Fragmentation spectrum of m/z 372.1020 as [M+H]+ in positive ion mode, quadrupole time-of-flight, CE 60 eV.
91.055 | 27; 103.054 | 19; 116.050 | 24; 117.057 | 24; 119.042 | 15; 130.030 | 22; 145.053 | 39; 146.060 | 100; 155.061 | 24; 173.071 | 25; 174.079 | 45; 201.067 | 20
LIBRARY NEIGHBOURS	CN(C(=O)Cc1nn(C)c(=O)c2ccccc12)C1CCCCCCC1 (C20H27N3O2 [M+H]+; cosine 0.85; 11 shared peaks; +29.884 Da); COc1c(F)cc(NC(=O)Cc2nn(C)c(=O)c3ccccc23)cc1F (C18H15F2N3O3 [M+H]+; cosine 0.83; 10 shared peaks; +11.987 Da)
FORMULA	C18H17N3O4S
FRAGMENTS	201.067 C11H9N2O2+; 174.079 C10H10N2O+; 173.071 C10H9N2O+; 155.061 C10H7N2+; 130.030 C8H4NO+; 117.057 C8H7N+; 116.050 C8H6N+
GROUPS	amide, sulfone, benzene ring
SMILES	Cn1nc(CC(=O)Nc2ccc(S(C)(=O)=O)cc2)c2ccccc2c1=O
